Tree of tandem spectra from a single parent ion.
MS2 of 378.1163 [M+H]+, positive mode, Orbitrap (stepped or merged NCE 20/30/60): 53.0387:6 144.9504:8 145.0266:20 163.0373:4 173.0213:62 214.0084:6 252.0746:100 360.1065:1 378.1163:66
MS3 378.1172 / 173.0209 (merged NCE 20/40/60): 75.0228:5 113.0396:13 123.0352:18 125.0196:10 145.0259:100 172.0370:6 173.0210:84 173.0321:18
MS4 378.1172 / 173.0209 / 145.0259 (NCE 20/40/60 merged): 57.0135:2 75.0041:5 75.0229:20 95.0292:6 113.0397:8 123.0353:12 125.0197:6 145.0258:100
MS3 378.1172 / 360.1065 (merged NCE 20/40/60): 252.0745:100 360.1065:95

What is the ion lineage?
C17H15F3N5O2+, minus C9H11N5O gives C8H4F3O+, minus CO gives C7H4F3+
C17H15F3N5O2+, minus H2O gives C17H13F3N5O+
{"formula": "C17H14F3N5O2", "smiles": "Cc1cc(NC(=O)c2cccc(C(F)(F)F)c2)n(-c2nc(=O)cc(C)[nH]2)n1"}
